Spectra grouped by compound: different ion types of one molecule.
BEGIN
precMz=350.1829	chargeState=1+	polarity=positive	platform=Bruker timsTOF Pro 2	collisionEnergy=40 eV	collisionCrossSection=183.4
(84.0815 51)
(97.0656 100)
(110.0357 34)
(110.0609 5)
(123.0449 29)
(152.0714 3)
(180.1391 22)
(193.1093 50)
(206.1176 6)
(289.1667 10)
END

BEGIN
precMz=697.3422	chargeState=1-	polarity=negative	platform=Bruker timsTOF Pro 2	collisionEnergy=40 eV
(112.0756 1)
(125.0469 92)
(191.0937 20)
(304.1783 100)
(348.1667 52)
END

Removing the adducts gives 349.1756 from 350.1829 as [M+H]+, 349.1747 from 697.3422 as [2M-H]-.
What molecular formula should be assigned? C16H23N5O4
Interpreted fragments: from the [M+H]+ precursor, 193.1093 C9H13N4O+, 123.0449 C7H7O2+, 110.0357 C4H4N3O+, 97.0656 C6H9O+, 84.0815 C5H10N+
Structure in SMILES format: CC1(C)CC1(C(=O)O)C(=O)N1CCC(n2cnc(C(N)=O)c2N)CC1
